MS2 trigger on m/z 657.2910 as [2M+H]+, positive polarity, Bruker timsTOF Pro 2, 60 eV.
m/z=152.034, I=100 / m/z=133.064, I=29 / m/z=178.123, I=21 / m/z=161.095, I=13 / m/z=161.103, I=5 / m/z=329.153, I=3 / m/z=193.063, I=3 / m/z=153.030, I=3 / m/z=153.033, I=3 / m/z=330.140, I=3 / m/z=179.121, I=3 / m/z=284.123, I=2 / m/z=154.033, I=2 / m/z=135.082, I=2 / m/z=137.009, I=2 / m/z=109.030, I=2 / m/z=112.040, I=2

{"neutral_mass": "328.1423", "formula": "C18H20N2O4", "fragments": "178.123 C11H16NO+, 161.095 C11H13O+, 153.030 C6H5N2O3+, 152.034 C7H6NO3+, 133.064 C9H9O+", "smiles": "c1[nH]c(=O)cc(OC)c1C(=O)NC1CC1c1ccc(OCC)cc1"}
